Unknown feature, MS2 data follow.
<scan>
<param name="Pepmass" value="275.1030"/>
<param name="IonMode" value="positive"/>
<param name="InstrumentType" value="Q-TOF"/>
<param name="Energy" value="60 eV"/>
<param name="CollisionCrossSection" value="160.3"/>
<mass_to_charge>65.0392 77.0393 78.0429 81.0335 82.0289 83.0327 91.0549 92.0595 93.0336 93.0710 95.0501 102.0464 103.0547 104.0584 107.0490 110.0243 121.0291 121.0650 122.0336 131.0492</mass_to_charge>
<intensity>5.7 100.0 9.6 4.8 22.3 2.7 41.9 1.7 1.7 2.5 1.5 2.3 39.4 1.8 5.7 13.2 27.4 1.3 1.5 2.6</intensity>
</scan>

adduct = [M+H]+
precursor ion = C14H15N2O4+
diagnostic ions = 77.0393 = phenyl
formula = C14H14N2O4
smiles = Cc1cc(C(=O)NCC2COc3ccccc3O2)on1
